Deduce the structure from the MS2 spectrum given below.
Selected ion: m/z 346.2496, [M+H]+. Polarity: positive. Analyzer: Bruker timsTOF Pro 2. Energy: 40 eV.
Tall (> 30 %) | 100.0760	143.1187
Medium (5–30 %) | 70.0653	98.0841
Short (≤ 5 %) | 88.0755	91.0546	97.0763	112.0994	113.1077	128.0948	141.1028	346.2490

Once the [M+H]+ adduct is accounted for, M = 346.2496 - 1.0073 = 345.2423 Da.
10 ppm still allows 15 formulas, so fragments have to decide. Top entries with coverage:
C17H32FN3O3 -1.3 ppm, 98%
C20H31N3O2 +2.0 ppm, 99%
C13H28FN9O +6.5 ppm, 99%
Result: C20H31N3O2 (+2.0 ppm, RDBE 7). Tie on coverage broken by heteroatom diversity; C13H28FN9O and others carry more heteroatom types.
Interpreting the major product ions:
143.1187 C7H15N2O+, loss of C13H17NO
128.0948 C6H12N2O+, loss of C14H20NO
100.0760 C5H10NO+, loss of C15H22N2O
98.0841 C5H10N2+, loss of C15H22NO2
70.0653 C4H8N+, loss of C16H24N2O2
Result: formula C20H31N3O2, SMILES O=C(CN1CCN(CCO)CC1)NCC1(c2ccccc2)CCCC1
